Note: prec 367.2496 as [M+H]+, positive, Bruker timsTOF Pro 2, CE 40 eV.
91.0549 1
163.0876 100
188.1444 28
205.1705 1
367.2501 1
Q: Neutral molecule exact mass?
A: 366.2420
Q: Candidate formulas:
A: C22H30N4O (+1.0 ppm), C17H30F4N4 (+4.5 ppm), C16H32F2N4O3 (-5.3 ppm), C11H30N10O4 (-7.7 ppm); 27 CHNOPSFCl formulas within 10 ppm
Q: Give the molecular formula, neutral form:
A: C22H30N4O
Q: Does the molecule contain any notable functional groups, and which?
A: amide; primary amine; benzene ring; piperidine; pyrazole
Q: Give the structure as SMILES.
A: C(=O)(c1[nH]nc2c1CC(C)CC2)N1CCC(C(CN)c2ccccc2)CC1
Q: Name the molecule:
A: 2-[1-(5-methyl-4,5,6,7-tetrahydro-2H-indazole-3-carbonyl)piperidin-4-yl]-2-phenylethan-1-amine
